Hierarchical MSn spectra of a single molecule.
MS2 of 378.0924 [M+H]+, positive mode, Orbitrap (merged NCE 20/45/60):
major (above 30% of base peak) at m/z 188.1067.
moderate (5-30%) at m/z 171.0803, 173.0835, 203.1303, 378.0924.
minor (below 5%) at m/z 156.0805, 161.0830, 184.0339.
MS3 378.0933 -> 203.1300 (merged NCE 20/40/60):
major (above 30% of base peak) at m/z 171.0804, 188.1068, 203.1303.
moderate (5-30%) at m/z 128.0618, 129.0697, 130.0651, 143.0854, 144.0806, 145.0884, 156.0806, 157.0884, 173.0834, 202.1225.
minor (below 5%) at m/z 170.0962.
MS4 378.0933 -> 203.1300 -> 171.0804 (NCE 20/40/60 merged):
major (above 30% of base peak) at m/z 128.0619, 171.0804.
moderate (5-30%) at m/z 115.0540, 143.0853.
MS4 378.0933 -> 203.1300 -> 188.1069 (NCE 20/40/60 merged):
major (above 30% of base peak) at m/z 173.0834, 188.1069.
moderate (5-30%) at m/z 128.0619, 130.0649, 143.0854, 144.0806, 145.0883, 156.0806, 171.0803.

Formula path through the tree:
C19H21ClNO3S+ -(C6H4ClO2S)-> C13H17NO+ -(CH6N)-> C12H11O+
C19H21ClNO3S+ -(C6H4ClO2S)-> C13H17NO+ -(CH3)-> C12H14NO+
What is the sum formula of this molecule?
C19H20ClNO3S
Candidate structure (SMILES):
COc1cccc2c1N(S(=O)(=O)c1ccc(Cl)cc1)C(C)(C)C=C2C
